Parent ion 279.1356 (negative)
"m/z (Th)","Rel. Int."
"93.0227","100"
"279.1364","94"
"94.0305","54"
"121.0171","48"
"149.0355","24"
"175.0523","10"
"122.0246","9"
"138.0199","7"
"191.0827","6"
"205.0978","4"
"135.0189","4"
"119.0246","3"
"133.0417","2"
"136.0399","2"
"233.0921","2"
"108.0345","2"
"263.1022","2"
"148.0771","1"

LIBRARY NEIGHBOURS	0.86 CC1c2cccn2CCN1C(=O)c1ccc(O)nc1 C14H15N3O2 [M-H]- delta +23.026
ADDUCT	[M-H]-
FORMULA	C14H20N2O4
SMILES	COCC1CN(C(=O)c2ccc(O)nc2)CC(C)(C)O1
NAME	5-[6-(methoxymethyl)-2,2-dimethylmorpholine-4-carbonyl]pyridin-2-ol
INSTRUMENT	Bruker timsTOF Pro 2
COLLISION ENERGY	40 eV
CCS	173.4
